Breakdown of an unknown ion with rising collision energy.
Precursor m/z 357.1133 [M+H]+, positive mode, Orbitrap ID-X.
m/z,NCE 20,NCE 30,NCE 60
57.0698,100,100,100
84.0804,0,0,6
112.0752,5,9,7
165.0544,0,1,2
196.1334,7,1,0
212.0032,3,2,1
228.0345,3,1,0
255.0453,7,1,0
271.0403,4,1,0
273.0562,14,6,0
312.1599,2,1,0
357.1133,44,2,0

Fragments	273.0562 C12H15Cl2N2O+; 57.0698 C4H9+
Formula	C17H22Cl2N2O2
Smiles	CC(C)(C)C(=O)N1CCC(C(=O)Nc2ccc(Cl)c(Cl)c2)CC1
